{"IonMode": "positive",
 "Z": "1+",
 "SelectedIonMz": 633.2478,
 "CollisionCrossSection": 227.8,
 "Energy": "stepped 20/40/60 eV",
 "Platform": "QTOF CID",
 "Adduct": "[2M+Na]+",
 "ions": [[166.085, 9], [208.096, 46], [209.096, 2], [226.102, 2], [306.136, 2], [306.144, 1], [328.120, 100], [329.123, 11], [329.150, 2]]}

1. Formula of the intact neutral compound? C13H23NO5S
2. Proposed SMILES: CC(C)(C)S(=O)(=O)CC(=O)N1CCC(CC(=O)O)CC1
3. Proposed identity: 2-{1-[2-(2-methylpropane-2-sulfonyl)acetyl]piperidin-4-yl}acetic acid
